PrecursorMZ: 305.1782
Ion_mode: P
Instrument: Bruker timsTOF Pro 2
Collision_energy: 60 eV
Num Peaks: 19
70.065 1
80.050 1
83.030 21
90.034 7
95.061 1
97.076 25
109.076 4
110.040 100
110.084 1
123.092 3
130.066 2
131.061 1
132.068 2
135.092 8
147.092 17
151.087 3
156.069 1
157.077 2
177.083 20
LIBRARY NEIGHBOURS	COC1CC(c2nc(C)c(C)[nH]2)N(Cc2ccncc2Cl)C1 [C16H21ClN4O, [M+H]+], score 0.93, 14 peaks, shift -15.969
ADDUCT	[M+H]+
FORMULA	C16H21FN4O
SMILES	COC1CC(c2nc(C)c(C)[nH]2)N(Cc2ccncc2F)C1
NAME	4-{[(2S,4R)-2-(4,5-dimethyl-1H-imidazol-2-yl)-4-methoxypyrrolidin-1-yl]methyl}-3-fluoropyridine
